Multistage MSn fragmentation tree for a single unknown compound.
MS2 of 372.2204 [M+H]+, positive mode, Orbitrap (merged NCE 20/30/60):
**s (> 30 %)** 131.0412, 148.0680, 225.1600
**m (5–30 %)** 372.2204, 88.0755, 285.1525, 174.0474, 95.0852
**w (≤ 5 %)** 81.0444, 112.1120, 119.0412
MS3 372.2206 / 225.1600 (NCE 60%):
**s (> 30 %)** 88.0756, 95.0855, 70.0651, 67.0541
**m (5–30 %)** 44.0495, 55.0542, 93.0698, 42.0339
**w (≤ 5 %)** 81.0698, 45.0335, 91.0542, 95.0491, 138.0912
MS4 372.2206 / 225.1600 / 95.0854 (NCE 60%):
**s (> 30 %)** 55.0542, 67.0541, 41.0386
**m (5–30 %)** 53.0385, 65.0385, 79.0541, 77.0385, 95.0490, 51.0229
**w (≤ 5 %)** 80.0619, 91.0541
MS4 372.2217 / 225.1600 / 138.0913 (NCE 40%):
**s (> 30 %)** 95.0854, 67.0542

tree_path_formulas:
C17H28F2N5O2+, minus C5H7F2N3 gives C12H21N2O2+, minus C5H10N2O2 gives C7H11+
C17H28F2N5O2+, minus C5H7F2N3 gives C12H21N2O2+, minus C4H9NO gives C8H12NO+
Give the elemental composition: C17H27F2N5O2. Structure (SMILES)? O=C(NCc1nccn1C(F)F)NCC1(N2CCOCC2)CCCCC1. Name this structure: 3-{[1-(difluoromethyl)-1H-imidazol-2-yl]methyl}-1-{[1-(morpholin-4-yl)cyclohexyl]methyl}urea.
